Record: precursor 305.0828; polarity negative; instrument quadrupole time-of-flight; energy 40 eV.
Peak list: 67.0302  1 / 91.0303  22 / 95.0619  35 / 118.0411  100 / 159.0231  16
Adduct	[M-H]-
Formula	C12H14N6O2S
Rdbe	9
Smiles	CCn1cc(S(=O)(=O)NCc2nnc3ccccn23)cn1
